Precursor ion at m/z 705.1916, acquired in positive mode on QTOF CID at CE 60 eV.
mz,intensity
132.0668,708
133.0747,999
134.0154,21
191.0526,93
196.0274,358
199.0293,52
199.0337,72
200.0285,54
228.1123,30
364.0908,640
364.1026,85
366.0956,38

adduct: [2M+Na]+
formula: C15H17F2N3O2S
precursor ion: C30H34F4N6NaO4S2+
rdbe: 8
smiles: O=S(=O)(c1cn(CC)c(C)n1)N1CCCc2cc(F)cc(F)c21
